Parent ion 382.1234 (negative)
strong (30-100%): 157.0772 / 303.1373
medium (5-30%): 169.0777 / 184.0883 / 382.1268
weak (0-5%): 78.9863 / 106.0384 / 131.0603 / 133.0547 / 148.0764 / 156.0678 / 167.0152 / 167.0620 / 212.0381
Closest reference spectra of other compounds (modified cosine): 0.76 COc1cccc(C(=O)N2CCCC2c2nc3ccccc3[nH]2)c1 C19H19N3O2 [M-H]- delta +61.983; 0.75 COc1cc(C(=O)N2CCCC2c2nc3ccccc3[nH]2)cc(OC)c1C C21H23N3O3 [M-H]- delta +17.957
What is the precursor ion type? [M-H]-
Give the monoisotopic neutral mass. 383.1304
Give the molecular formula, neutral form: C20H21N3O3S
Substructures: amide; sulfone; benzene ring; pyrrolidine; imidazole
Putative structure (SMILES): CS(=O)(=O)Cc1cccc(C(=O)N2CCCC2c2nc3ccccc3[nH]2)c1
Name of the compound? 2-{1-[3-(methanesulfonylmethyl)benzoyl]pyrrolidin-2-yl}-1H-1,3-benzodiazole
Instrument: Bruker timsTOF Pro 2
Collision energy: 40 eV
CCS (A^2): 196.4
